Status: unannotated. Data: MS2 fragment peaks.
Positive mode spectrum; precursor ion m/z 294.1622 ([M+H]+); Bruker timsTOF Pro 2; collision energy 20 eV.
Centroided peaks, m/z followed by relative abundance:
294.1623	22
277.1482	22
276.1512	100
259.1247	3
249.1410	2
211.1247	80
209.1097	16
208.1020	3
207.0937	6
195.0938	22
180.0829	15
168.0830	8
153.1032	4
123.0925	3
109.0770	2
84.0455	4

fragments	276.1512 C15H19FN3O+, 211.1247 C11H16FN2O+, 209.1097 C11H14FN2O+, 207.0937 C11H12FN2O+, 195.0938 C10H12FN2O+, 180.0829 C10H11FNO+, 168.0830 C9H11FNO+, 84.0455 C4H6NO+
formula	C15H20FN3O2
rdbe	7
smiles	COc1cc(F)ccc1N1CCN(C(=O)C2(N)CC2)CC1
